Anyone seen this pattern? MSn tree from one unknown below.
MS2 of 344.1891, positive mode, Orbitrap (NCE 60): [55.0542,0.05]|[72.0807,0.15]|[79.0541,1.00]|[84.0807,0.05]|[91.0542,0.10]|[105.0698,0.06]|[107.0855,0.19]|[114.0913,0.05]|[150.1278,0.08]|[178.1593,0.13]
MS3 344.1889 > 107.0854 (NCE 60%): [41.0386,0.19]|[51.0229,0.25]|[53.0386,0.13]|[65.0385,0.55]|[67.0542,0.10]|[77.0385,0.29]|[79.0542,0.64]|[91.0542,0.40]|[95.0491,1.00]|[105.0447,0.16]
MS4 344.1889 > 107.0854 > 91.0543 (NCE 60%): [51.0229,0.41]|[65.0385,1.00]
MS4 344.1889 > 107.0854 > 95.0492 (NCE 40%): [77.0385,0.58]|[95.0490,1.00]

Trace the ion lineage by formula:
C17H30NO4S+ -(C9H19NO4S)-> C8H11+ -(CH4)-> C7H7+
- Precursor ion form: [M+H]+
- MolecularFormula: C17H29NO4S
- Any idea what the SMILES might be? CC(C)S(=O)(=O)CC(=O)N1CC(C)(C)OC2(CC3CCC2C3)C1
